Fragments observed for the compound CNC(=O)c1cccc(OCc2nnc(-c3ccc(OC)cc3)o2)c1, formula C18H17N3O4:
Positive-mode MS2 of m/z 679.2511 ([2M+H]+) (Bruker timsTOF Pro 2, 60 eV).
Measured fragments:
dominant (above 30% of base peak) | 135.0446 [C8H7O2+] / 309.0874 [C17H13N2O4+]
intermediate (5-30%) | 133.0653 / 189.0663 [C10H9N2O2+]
minor (below 5%) | 281.0916 [C16H13N2O3+]
